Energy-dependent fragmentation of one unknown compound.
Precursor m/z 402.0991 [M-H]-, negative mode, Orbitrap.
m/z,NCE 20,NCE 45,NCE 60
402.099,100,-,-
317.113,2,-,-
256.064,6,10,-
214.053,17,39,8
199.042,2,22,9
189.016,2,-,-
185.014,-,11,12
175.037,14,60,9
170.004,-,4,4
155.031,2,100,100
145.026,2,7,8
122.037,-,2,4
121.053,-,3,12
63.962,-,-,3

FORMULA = C18H20F3NO4S
SMILES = c1cc(S(=O)(=O)NCC(O)c2ccc(C(F)(F)F)cc2)cc(C)c1OCC
